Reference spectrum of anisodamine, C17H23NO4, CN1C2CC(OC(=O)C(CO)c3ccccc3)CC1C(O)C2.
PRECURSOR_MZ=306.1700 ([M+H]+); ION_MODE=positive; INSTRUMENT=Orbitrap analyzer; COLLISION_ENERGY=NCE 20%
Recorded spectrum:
86.096:4 122.096:3 140.107:19 306.170:100
